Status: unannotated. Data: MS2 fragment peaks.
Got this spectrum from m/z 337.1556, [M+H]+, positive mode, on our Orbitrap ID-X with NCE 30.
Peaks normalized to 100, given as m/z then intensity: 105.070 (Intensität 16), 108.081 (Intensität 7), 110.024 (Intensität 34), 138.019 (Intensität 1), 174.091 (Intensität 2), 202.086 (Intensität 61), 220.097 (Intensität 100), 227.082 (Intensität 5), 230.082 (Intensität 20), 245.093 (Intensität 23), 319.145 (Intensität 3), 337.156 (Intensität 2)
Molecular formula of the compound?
C20H20N2O3
2D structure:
Cc1cccc(NC(=O)CN2C(=O)C3C4C=CC(C5CC45)C3C2=O)c1
